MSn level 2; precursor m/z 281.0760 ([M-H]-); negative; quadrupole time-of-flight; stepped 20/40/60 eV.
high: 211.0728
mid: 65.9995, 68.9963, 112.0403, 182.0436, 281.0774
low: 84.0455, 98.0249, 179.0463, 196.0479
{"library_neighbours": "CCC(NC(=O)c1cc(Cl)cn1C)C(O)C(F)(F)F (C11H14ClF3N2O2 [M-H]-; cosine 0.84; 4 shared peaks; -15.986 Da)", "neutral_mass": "282.0827", "formula": "C10H13F3N2O4", "precursor_ion": "C10H12F3N2O4-", "name": "3-methoxy-N-(1,1,1-trifluoro-2-hydroxypentan-3-yl)-1,2-oxazole-5-carboxamide", "smiles": "CCC(NC(=O)c1cc(OC)no1)C(O)C(F)(F)F"}
